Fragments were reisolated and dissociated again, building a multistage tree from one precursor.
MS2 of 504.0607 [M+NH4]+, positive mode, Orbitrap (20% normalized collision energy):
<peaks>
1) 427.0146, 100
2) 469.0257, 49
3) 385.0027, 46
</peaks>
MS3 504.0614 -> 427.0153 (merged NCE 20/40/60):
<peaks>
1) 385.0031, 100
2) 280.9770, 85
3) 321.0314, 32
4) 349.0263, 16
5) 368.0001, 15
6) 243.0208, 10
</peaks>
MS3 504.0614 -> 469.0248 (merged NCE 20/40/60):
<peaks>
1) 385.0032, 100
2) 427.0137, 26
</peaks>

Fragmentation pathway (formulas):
C24H20Cl2NO7+ -(C2H7NO2)-> C22H13Cl2O5+
C24H20Cl2NO7+ -(H5NO)-> C24H15Cl2O6+
FORMULA: C24H16Cl2O7
SMILES: CC(=O)Oc1cc2c(cc1Cl)C(c1ccccc1C(=O)O)c1cc(Cl)c(OC(C)=O)cc1O2
